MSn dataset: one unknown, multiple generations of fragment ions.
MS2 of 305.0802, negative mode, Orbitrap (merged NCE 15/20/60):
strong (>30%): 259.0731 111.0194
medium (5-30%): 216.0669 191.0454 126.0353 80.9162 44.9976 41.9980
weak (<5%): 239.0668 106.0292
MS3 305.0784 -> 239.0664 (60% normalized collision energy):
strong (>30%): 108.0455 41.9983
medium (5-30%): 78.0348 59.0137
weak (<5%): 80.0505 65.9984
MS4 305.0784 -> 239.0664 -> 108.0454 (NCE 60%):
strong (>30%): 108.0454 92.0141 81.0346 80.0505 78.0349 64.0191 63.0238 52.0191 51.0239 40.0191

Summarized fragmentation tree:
C11H14FN2O7- -(CH3FO2)-> C10H11N2O5-
- Ion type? [M+HCOO]-
- Which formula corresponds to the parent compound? C10H13FN2O5
- Structure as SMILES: CC1(F)C(O)C(CO)OC1n1ccc(=O)[nH]c1=O
